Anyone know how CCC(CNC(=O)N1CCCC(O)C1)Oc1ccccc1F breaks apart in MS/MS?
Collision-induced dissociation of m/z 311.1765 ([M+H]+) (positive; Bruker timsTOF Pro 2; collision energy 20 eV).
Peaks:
                   mz    relative abundance                   Ion
              72.0815                    11               C4H10N+
              84.0814                    31               C5H10N+
             102.0918                    48              C5H12NO+
             128.0710                    85             C6H10NO2+
             181.1339                     2            C10H17N2O+
             184.1135                    37            C10H15FNO+
             199.1444                    83           C10H19N2O2+
             311.1768                   100          C16H24FN2O3+
